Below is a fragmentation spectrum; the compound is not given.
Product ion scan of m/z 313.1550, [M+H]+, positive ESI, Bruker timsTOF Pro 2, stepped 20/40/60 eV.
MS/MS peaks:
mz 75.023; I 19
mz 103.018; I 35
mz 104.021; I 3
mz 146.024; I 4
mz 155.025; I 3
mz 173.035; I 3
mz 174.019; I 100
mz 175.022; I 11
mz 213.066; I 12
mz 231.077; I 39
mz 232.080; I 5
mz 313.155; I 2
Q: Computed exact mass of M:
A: 312.1474
Q: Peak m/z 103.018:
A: C7H3O+
Q: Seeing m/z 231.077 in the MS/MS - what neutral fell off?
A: C6H10
Q: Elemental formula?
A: C18H20N2O3
Q: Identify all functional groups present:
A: amide, imide, benzene ring
Q: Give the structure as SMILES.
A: O=C1NC(=O)c2c1cccc2C(=O)N(C1CCCCC1)C1CC1
